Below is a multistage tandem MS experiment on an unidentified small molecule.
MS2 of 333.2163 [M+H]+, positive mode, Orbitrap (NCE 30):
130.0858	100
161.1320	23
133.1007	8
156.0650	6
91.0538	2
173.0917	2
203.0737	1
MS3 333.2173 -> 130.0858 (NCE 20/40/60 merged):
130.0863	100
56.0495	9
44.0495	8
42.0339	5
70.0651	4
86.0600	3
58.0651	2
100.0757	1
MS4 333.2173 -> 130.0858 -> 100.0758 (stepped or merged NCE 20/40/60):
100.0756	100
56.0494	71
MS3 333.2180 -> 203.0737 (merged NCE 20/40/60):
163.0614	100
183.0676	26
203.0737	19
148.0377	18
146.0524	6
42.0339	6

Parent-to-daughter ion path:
C19H29N2O3+ -(C13H17NO)-> C6H12NO2+ -(CH2O)-> C5H10NO+
formula: C19H28N2O3
smiles: CCC(NC(=O)N1CC2COCC(C1)O2)c1ccc(C(C)C)cc1
